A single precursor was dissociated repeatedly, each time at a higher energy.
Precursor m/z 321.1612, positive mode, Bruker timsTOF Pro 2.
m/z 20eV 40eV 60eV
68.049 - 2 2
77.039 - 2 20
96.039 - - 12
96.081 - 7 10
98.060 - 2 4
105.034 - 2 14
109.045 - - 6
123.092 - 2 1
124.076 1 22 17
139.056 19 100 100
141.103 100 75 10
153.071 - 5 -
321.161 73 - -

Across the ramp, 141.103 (C7H13N2O+) is the base peak at the low end and 139.056 (C8H8FO+) at the high end.
Q: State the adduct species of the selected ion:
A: [M+H]+
Q: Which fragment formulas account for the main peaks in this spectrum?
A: 141.103 C7H13N2O+, 139.056 C8H8FO+, 105.034 C7H5O+, 96.081 C6H10N+, 77.039 C6H5+
Q: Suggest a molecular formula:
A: C17H21FN2O3
Q: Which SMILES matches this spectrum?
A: N1CC2C(CCCN2C(=O)CCc2ccc(OC)c(F)c2)C1=O
